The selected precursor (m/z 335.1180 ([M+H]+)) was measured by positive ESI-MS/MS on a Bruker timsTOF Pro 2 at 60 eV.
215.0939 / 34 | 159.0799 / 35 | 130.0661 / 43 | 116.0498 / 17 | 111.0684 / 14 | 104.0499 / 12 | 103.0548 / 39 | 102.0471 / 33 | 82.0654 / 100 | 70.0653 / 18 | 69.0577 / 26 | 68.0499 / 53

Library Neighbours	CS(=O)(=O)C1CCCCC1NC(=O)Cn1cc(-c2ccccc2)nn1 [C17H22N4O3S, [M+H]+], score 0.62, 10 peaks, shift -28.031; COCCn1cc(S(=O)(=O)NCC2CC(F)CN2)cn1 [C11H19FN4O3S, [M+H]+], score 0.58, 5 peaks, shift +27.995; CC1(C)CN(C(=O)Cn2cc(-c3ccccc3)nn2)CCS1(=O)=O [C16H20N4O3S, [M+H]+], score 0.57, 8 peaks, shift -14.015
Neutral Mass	334.1100
Formula	C15H18N4O3S
Precursor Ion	C15H19N4O3S+
Fragments	215.0939 C11H11N4O+, 82.0654 C5H8N+, 70.0653 C4H8N+, 69.0577 C4H7N+, 68.0499 C4H6N+
Groups	amide, sulfone, benzene ring, pyrrolidine
Name	1-(3-methanesulfonylpyrrolidin-1-yl)-2-(4-phenyl-1H-1,2,3-triazol-1-yl)ethan-1-one
Smiles	CS(=O)(=O)C1CCN(C(=O)Cn2cc(-c3ccccc3)nn2)C1
